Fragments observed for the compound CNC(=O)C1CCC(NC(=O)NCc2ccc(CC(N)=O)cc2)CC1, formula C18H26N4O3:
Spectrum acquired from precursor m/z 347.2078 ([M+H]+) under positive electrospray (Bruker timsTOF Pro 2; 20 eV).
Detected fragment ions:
105.070 4
126.092 7
140.108 19
148.076 100
157.134 22
165.103 53
183.113 66
